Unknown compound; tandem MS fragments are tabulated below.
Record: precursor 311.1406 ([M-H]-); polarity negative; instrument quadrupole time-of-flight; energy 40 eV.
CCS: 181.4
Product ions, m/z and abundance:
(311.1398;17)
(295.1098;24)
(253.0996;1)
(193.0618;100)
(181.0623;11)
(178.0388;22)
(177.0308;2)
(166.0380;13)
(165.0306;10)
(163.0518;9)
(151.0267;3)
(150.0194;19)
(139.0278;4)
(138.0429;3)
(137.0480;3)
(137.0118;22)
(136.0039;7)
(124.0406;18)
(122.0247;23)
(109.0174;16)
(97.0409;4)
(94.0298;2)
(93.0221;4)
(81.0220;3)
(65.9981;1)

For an [M-H]- ion, the uncharged species has mass 311.1406 + 1.0073 = 312.1479 Da.
The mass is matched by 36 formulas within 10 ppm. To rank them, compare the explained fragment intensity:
C18H20N2O3 +1.6 ppm, 100%
C15H21FN2O4 -2.1 ppm, 100%
C15H24N2O3S -9.2 ppm, 100%
C13H21ClN6O +4.3 ppm, 99%
Candidate C18H20N2O3 preferred (+1.6 ppm, RDBE 10); candidates such as C15H21FN2O4 achieve the same coverage only with more heteroatom kinds.
Consistent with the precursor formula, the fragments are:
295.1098 C17H15N2O3-, loss of CH4
193.0618 C9H9N2O3-, loss of C9H10
178.0388 C8H6N2O3-, loss of C10H13
150.0194 C7H4NO3-, loss of C11H15N
137.0118 C6H3NO3-, loss of C12H16N
124.0406 C6H6NO2-, loss of C12H13NO
122.0247 C6H4NO2-, loss of C12H15NO
Rough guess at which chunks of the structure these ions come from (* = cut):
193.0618 *CN(C)C(=O)c1c[nH]c(=O)cc1OC
150.0194 *C(=O)c1c[nH]c(=O)cc1OC
137.0118 *Oc1cc(=O)[nH]cc1C(*)=O
124.0406 *c1c[nH]c(=O)cc1OC
ID: COc1cc(=O)[nH]cc1C(=O)N(C)CC1CCc2ccccc21  FORMULA: C18H20N2O3
